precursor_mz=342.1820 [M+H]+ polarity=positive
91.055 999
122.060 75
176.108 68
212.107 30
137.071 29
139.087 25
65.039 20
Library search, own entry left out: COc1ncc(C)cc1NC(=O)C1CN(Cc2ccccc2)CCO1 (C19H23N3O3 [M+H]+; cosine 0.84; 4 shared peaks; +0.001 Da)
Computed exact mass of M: 341.1739
What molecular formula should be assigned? C19H23N3O3
Main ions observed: 176.108 C11H14NO+, 122.060 C7H8NO+, 91.055 C7H7+
Proposed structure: C(NC(=O)C1CN(Cc2ccccc2)CCO1)c1cccc(OC)n1
Which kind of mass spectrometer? Bruker timsTOF Pro 2
CE: 40 eV
Collision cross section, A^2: 182.9
